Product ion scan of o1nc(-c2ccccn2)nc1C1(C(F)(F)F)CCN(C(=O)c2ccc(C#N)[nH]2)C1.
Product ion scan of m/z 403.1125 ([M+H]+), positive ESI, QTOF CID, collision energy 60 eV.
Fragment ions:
(245.084 32) [C12H10FN4O+] (188.063 14) [C7H8F2N3O+] (146.042 93) [C6H6F2NO+] (137.021 13) (132.056 27) [C7H6N3+] (126.035 47) (119.026 43) (118.047 27) [C5H6F2N+] (100.020 14) (98.040 54) (91.032 28) (78.034 100) [C5H4N+]
